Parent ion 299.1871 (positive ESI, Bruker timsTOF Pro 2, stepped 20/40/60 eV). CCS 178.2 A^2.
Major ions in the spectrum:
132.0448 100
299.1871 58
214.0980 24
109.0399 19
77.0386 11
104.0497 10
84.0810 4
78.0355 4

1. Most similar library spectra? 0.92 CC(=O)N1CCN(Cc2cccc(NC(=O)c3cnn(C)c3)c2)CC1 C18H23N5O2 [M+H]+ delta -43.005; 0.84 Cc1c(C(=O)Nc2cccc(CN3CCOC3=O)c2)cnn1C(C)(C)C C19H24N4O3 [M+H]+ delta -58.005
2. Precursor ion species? [M+H]+
3. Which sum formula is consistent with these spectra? C17H22N4O
4. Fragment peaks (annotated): 214.0980 C12H12N3O+; 132.0448 C8H6NO+; 109.0399 C5H5N2O+; 104.0497 C7H6N+; 84.0810 C5H10N+; 77.0386 C6H5+
5. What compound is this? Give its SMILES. Cn1cc(C(=O)Nc2cccc(CN3CCCCC3)c2)cn1
6. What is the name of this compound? 1-methyl-N-{3-[(piperidin-1-yl)methyl]phenyl}-1H-pyrazole-4-carboxamide
